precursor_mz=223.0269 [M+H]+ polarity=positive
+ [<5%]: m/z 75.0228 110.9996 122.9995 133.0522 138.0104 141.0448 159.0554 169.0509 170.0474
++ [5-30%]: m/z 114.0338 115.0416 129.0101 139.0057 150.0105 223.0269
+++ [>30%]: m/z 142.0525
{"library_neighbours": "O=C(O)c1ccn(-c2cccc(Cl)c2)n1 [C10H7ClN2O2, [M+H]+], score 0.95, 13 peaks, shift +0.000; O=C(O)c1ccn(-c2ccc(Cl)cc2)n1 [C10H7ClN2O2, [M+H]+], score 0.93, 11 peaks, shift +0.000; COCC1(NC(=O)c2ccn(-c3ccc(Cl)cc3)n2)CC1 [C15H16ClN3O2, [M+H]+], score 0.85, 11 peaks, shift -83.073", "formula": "C10H7ClN2O2", "name": "1-(2-chlorophenyl)-1H-pyrazole-3-carboxylic acid", "smiles": "O=C(O)c1ccn(-c2ccccc2Cl)n1", "instrument": "Orbitrap ID-X", "collision_energy": "60% (normalized)"}
